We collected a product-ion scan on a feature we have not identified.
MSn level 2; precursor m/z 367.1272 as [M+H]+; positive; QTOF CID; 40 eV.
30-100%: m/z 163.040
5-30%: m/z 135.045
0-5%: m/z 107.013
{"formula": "C18H17F3N2O3", "smiles": "CN(C)c1ccc(C(F)(F)F)cc1NC(=O)c1ccc2c(c1)OCCO2"}
